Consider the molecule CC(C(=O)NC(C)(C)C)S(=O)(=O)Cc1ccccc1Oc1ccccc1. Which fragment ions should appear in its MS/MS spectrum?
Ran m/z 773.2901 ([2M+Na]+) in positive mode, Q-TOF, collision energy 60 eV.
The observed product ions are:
Strong (over 30%)	183.0812; 398.1407
Medium (5 to 30%)	151.0984; 155.0861; 334.1786
CCS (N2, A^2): 279.1
